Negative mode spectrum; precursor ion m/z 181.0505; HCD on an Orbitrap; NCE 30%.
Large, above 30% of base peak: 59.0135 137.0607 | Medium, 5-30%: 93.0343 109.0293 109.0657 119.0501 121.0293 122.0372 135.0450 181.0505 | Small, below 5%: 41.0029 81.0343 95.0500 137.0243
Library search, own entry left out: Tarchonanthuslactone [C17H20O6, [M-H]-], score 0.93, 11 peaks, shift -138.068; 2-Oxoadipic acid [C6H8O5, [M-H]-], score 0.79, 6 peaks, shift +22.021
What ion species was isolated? [M-H]-
Calc. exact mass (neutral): 182.0579
Elemental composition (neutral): C9H10O4
Identify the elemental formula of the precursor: C9H9O4-
Detected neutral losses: CO2 (carbon dioxide) to 137.0607, C2H4O2 (acetic acid) to 121.0293
What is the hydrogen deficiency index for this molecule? 5
Identify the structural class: Phenylpropanoids and polyketides > Phenylpropanoic acids
Name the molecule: Dihydrocaffeic acid
Best-matching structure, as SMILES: O=C(O)CCc1ccc(O)c(O)c1
